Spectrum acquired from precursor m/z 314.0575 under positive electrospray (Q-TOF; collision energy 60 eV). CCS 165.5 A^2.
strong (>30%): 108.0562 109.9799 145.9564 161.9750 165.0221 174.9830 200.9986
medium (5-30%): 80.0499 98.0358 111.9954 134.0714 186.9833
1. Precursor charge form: [M+H]+
2. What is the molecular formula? C12H13Cl2N5O
3. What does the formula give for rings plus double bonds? 8
4. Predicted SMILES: Clc1cnc(NCC2CCC(c3ncn[nH]3)O2)c(Cl)c1
